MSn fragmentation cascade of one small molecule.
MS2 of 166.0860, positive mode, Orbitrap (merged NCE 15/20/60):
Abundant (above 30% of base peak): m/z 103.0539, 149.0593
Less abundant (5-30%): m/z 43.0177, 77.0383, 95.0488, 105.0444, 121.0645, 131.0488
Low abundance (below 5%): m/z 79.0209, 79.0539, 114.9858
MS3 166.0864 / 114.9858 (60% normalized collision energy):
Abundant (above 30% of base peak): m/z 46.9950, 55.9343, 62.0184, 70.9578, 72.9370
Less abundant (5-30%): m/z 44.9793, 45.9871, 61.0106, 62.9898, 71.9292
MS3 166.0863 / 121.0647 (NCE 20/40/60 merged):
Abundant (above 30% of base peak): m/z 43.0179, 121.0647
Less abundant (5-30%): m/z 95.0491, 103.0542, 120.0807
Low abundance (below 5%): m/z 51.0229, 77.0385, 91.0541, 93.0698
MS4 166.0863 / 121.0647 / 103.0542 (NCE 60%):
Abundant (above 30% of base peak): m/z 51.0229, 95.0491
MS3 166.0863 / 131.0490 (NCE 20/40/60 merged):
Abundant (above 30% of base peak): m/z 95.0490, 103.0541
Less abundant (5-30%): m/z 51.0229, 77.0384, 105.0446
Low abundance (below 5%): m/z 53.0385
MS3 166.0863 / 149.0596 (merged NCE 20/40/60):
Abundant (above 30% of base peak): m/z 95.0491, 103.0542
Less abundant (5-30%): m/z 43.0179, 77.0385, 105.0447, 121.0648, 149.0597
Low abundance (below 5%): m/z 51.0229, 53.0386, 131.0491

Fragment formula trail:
C9H12NO2+, minus CH3NO gives C8H9O+, minus H2O gives C8H7+
C9H12NO2+, minus H5NO gives C9H7O+
C9H12NO2+, minus H3N gives C9H9O2+
- Adduct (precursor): [M+H]+
- Molecular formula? C9H11NO2
- Compound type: Organic acids and derivatives / Carboxylic acids and derivatives
- Deduced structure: CC(N)(C(=O)O)c1ccccc1
